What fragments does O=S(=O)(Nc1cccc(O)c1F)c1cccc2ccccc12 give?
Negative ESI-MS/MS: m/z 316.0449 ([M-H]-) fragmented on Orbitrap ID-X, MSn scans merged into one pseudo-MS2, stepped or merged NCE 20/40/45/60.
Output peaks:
Mz = 41.003, intensity = 0.02
Mz = 63.011, intensity = 0.15
Mz = 78.035, intensity = 0.12, ion = C5H4N-
Mz = 96.045, intensity = 0.03
Mz = 105.022, intensity = 0.10, ion = C6H3NO-
Mz = 115.055, intensity = 0.03
Mz = 125.028, intensity = 0.19
Mz = 126.036, intensity = 0.26, ion = C6H5FNO-
Mz = 143.050, intensity = 0.44
Mz = 203.074, intensity = 0.03
Mz = 204.082, intensity = 0.09
Mz = 231.069, intensity = 0.76
Mz = 232.077, intensity = 0.77
Mz = 252.082, intensity = 0.06
Mz = 316.045, intensity = 1.00, ion = C16H11FNO3S-
